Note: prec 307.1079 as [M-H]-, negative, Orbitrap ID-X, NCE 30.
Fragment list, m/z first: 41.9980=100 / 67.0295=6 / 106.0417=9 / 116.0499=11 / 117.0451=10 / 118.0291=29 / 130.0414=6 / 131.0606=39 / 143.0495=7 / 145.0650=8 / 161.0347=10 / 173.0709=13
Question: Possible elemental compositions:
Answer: C14H20F3O2P (-0.4 ppm), C15H20ClF3O (-1.0 ppm), C18H16N2O3 (-3.0 ppm), C9H18FN6O3P (-3.3 ppm), C10H18ClFN6O2 (-3.9 ppm); 23 CHNOPSFCl formulas within 5 ppm
Question: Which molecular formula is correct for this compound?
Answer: C18H16N2O3
Question: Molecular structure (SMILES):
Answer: C#CCOc1ccccc1C=NNC(=O)C(O)c1ccccc1
